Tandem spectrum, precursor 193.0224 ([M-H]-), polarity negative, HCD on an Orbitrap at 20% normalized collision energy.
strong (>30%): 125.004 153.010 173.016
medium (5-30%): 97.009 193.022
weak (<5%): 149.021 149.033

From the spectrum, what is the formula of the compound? C6H5F3N2O2
Annotate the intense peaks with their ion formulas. 173.016 C6H3F2N2O2-, 153.010 C6H2FN2O2-
functional_groups: carboxylic acid, pyrazole, trifluoromethyl
What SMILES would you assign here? Cc1[nH]nc(C(F)(F)F)c1C(=O)O
